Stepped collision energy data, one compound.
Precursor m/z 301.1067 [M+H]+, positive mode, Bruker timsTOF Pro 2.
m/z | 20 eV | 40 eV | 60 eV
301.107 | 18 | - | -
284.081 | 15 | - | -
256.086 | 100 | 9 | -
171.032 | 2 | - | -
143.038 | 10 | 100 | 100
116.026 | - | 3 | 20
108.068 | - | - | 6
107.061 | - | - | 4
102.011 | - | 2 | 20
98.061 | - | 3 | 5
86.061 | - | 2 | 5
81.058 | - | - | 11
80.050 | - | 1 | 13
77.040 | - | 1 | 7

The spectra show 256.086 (C11H15ClN3O2+) as the strongest signal at low energy, with 143.038 (C6H8ClN2+) taking its place at high energy.
Formula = C12H17ClN4O3
Smiles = Cc1nn(CC(=O)N2CCOCC2C(N)=O)c(C)c1Cl
